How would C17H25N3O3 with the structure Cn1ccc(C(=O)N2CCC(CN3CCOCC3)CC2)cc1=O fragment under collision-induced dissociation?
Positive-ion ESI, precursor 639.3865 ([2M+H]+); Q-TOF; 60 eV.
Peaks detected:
**STRONG (over 30%)** 233.129 [C13H17N2O2+] 136.039 [C7H6NO2+] 320.197 [C17H26N3O3+]
**MEDIUM (5 to 30%)** 108.044 [C6H6NO+]
**WEAK (up to 5%)** 98.096 [C6H12N+]
CCS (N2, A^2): 257.7
